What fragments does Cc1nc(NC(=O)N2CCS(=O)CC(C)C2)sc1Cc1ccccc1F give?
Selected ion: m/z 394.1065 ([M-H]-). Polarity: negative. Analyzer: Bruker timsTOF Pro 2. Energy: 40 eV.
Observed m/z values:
221.055 / 1.000 C11H10FN2S-, 201.049 / 0.629 C11H9N2S-, 73.011 / 0.509 C3H5S-, 112.009 / 0.378 C4H4N2S-, 128.054 / 0.098 C6H10NS-, 187.067 / 0.076, 146.041 / 0.071, 174.037 / 0.040, 133.011 / 0.037, 82.065 / 0.034 C5H8N-, 194.044 / 0.024 C10H9FNS-, 86.006 / 0.021 C3H4NS-
